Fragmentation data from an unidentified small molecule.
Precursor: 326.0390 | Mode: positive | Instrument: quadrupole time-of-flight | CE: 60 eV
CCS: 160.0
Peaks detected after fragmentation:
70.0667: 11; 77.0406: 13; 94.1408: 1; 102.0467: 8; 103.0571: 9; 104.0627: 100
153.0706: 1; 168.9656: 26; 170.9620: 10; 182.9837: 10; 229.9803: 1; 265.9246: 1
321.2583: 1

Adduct [M+H]+ -> M = 326.0390 - 1.0073 = 325.0317 Da
Allowing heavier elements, C14H16BrNO3 fits at +1.1 ppm (RDBE 7).
Reading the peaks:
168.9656 C7H6Br+, loss of C7H11NO3
104.0627 C8H8+, loss of C6H9BrNO3
102.0467 C8H6+, loss of C6H11BrNO3
77.0406 C6H5+, loss of C8H12BrNO3; phenyl
70.0667 C4H8N+, loss of C10H9BrO3; pyrrolinium (proline/pyrrolidine immonium)
Parts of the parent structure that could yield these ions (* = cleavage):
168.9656 *Cc1ccccc1Br
104.0627 *CCc1ccccc1*
102.0467 *CCc1ccccc1*
77.0406 *c1ccccc1*
We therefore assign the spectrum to O=C(O)C1CCCN1C(=O)CCc1ccccc1Br, a compound of formula C14H16BrNO3.
